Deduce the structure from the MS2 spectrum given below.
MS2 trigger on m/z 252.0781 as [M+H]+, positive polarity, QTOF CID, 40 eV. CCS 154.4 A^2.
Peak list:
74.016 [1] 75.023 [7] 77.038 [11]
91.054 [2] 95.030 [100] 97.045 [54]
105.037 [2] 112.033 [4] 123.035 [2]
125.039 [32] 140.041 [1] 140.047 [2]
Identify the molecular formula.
C11H10FN3O3
Annotated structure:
Cc1nonc1NC(=O)COc1ccc(F)cc1
